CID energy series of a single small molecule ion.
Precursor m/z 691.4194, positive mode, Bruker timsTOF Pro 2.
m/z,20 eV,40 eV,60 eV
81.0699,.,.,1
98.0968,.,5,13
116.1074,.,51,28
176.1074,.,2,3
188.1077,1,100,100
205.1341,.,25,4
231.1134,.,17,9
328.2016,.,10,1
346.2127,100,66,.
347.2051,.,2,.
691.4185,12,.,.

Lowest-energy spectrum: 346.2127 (C19H28N3O3+) on top. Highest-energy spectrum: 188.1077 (C12H14NO+) on top.
adduct: [2M+H]+
fragments: 346.2127 C19H28N3O3+; 231.1134 C13H15N2O2+; 205.1341 C12H17N2O+; 188.1077 C12H14NO+; 116.1074 C6H14NO+; 98.0968 C6H12N+
formula: C19H27N3O3
name: 3-(2-hydroxycyclohexyl)-1-{[4-(2-oxopiperidin-1-yl)phenyl]methyl}urea
smiles: O=C(NCc1ccc(N2CCCCC2=O)cc1)NC1CCCCC1O
